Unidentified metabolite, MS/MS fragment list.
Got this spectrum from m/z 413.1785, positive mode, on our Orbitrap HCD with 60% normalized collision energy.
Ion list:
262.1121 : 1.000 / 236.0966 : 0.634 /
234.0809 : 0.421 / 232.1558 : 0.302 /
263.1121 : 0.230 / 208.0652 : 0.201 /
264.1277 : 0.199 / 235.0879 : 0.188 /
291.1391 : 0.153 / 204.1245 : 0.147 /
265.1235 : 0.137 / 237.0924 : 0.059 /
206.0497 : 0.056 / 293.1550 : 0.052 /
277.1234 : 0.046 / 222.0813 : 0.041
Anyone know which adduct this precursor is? [M+H]+. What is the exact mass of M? 412.1715. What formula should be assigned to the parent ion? C17H29N6O2S2+. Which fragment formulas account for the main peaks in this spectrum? 262.1121 C12H16N5S+; 236.0966 C10H14N5S+; 234.0809 C10H12N5S+. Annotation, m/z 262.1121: C12H16N5S+. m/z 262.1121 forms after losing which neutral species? C5H13NO2S. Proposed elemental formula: C17H28N6O2S2. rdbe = 7. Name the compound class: Thioethers / Aryl thioethers. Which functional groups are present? sulfonamide; thioether; pyrazole. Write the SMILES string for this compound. CCCCS(=O)(=O)N1CCc2c(c(-c3nnc(SCC)n3CC)nn2C)C1.
